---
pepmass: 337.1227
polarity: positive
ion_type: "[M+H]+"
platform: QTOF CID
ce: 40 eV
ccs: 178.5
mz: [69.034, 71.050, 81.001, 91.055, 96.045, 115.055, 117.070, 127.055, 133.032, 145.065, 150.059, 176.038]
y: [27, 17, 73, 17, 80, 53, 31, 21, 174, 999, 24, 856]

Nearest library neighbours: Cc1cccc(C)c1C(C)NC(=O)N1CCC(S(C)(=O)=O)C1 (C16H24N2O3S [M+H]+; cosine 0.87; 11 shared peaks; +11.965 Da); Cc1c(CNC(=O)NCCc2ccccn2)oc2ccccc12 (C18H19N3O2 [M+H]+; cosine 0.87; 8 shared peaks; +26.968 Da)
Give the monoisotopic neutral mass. 336.1144
From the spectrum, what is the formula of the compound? C16H20N2O4S
SMILES: Cc1c(CNC(=O)N2CCC(S(C)(=O)=O)C2)oc2ccccc12
What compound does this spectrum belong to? 3-methanesulfonyl-N-[(3-methyl-1-benzofuran-2-yl)methyl]pyrrolidine-1-carboxamide
